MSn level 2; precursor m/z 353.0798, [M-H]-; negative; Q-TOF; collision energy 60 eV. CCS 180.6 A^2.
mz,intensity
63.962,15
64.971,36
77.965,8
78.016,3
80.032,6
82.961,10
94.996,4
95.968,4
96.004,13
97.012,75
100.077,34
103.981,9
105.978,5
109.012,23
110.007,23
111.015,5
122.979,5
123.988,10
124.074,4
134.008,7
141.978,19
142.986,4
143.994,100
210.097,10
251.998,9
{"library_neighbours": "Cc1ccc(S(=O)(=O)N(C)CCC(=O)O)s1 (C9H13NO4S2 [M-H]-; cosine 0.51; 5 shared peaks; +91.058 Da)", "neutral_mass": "354.0883", "formula": "C13H20F2N2O3S2", "fragments": "143.994 C2H4F2NO2S-; 109.012 C6H5S-; 100.077 C5H10NO-; 97.012 C5H5S-; 64.971 HO2S-", "rdbe": "4", "smiles": "CC(C)(C)C(=O)NCCc1ccc(S(=O)(=O)NCC(F)F)s1"}
